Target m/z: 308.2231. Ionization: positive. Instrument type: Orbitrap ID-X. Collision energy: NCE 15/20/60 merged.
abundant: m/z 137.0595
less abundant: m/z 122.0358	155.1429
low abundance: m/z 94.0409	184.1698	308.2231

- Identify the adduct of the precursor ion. [M+H]+
- Top-ranked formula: C18H29NO3
- Compound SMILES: COc1cc(CNC(=O)CCCCCCCCC)ccc1O
- Best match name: n-vanillyldecanamide
- It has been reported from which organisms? Capsicum annuum
